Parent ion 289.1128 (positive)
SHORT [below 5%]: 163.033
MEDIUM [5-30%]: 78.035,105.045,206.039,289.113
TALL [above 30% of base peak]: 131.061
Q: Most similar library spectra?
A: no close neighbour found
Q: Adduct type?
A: [M+H]+
Q: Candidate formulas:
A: C14H16N4OS (+3.6 ppm), C8H18F2N4O3S (-4.3 ppm), C12H18FN2O3P (+5.6 ppm), C13H20O5S (+8.3 ppm), C11H22F2O2S2 (+9.0 ppm); 36 CHNOPSFCl formulas within 10 ppm
Q: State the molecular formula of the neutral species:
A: C14H16N4OS
Q: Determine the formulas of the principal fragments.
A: 163.033 C8H7N2S+, 131.061 C8H7N2+, 105.045 C6H5N2+
Q: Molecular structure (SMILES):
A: CC(C)(C)c1nnc(SCc2cn3ccccc3n2)o1
Q: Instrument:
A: Bruker timsTOF Pro 2
Q: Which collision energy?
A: 20/40/60 eV combined
Q: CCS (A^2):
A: 169.6
